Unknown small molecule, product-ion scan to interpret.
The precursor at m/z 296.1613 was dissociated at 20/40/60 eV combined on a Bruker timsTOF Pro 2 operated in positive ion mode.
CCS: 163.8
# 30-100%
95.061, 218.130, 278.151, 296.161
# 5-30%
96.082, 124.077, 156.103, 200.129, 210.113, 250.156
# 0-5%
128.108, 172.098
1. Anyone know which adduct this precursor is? [M+H]+
2. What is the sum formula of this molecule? C14H21N3O4
3. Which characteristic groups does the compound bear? carboxylic acid; amide; methoxy; piperidine; pyrazole
4. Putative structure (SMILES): COCC1(C(=O)O)CCCN(C(=O)C(C)n2cccn2)C1
